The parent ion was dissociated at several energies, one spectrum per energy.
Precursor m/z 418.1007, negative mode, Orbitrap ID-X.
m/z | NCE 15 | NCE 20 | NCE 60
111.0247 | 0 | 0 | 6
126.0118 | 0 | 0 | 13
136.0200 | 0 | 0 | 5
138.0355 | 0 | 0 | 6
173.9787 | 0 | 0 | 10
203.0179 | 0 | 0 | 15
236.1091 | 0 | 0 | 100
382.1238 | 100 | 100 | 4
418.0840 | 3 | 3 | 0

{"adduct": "[M+Cl]-", "fragments": "382.1238 C17H21FN3O4S-; 203.0179 C8H8FO3S-", "formula": "C17H22FN3O4S", "smiles": "CCOc1ccc(S(=O)(=O)Nc2cnn(CC3CCOCC3)c2)cc1F"}
